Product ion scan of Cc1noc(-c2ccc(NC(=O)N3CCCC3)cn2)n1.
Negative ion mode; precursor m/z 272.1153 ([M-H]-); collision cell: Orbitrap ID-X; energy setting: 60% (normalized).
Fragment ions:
{41.9981, 100} "CNO-"; {50.0031, 5} "C3N-"; {55.0296, 12} "C2H3N2-"; {65.0140, 14} "C3HN2-"; {65.9980, 29} "C3NO-"; {77.0139, 10}; {89.0139, 17} "C5HN2-"; {89.9980, 7}; {90.0217, 5} "C5H2N2-"; {91.0296, 3} "C5H3N2-"; {116.0249, 32} "C6H2N3-"; {117.0089, 20} "C6HN2O-"; {118.0167, 6}; {132.0197, 4} "C6H2N3O-"; {134.0354, 11} "C6H4N3O-"; {144.0197, 10} "C7H2N3O-"; {158.0353, 9} "C8H4N3O-"; {160.0145, 70}; {187.0254, 17} "C8H3N4O2-"; {215.0933, 3}
